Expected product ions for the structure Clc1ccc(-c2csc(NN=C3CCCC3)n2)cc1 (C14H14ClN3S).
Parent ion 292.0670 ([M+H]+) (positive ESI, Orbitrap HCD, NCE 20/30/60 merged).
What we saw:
moderate: [82.0651 [C5H8N+],114.0372,210.0019 [C9H7ClN2S+],292.0682 [C14H15ClN3S+]]
intense: [84.0807 [C5H10N+],167.9799,174.0251 [C9H6N2S+],208.9942 [C9H6ClN2S+]]
